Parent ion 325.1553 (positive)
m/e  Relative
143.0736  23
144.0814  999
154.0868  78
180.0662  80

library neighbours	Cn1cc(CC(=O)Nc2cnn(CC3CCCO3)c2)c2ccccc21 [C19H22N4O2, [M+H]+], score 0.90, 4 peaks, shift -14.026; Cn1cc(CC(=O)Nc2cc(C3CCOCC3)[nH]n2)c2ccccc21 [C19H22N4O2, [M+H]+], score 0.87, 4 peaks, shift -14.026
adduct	[M+H]+
formula	C19H20N2O3
smiles	COc1cc(NC(=O)Cc2cn(C)c3ccccc23)cc(OC)c1
name	N-(3,5-dimethoxyphenyl)-2-(1-methyl-1H-indol-3-yl)acetamide
instrument	Bruker timsTOF Pro 2
collision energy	40 eV
ccs	179.6
